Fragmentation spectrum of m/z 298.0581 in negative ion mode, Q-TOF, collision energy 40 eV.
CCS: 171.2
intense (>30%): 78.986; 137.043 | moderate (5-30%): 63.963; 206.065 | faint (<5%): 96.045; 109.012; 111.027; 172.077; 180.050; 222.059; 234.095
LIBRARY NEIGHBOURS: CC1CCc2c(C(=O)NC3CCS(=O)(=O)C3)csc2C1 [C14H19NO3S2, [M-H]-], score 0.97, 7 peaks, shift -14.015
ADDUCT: [M-H]-
NEUTRAL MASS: 299.0650
FORMULA: C13H17NO3S2
SMILES: O=C(NC1CCS(=O)(=O)C1)c1csc2c1CCCC2
